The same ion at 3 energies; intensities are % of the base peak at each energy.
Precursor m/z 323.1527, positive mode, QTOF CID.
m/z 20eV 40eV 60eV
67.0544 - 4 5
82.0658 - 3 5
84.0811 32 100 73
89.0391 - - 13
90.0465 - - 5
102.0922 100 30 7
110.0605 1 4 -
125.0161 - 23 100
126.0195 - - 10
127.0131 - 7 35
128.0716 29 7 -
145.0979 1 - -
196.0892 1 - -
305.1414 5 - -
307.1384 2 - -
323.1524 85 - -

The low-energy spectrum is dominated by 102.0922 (C5H12NO+), the high-energy spectrum by 125.0161 (C7H6Cl+).
- Determine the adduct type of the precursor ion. [M+H]+
- What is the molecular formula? C17H23ClN2O2
- In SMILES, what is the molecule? C1(c2cccc(Cl)c2)CCC(NC(=O)N2CCC(O)CC2)C1
